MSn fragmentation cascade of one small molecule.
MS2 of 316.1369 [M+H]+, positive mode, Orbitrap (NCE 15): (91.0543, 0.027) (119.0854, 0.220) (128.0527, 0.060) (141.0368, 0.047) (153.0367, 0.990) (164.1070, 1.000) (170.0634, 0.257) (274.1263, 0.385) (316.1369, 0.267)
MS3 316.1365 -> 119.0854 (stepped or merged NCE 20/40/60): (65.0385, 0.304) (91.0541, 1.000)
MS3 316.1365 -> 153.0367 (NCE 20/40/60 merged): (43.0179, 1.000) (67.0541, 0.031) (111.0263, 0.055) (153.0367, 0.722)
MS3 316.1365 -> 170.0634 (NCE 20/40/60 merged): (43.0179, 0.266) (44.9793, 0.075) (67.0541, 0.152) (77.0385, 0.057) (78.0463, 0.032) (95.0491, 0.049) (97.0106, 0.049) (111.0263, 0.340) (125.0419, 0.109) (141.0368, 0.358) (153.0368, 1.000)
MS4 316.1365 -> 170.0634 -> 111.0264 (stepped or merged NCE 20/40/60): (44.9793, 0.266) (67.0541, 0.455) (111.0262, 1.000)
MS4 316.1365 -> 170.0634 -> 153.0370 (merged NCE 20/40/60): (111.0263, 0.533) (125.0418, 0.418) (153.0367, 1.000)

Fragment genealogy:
C18H22NO2S+ -(C9H11NO2S)-> C9H11+
C18H22NO2S+ -(C10H13NO)-> C8H9OS+
C18H22NO2S+ -(C10H10O)-> C8H12NOS+ -(C2H5NO)-> C6H7S+
C18H22NO2S+ -(C10H10O)-> C8H12NOS+ -(H3N)-> C8H9OS+
formula	C18H21NO2S
name	N-(2-(5-acetylthiophen-2-yl)ethyl)-2-phenylbutanamide
smiles	CCC(C(=O)NCCc1ccc(C(C)=O)s1)c1ccccc1
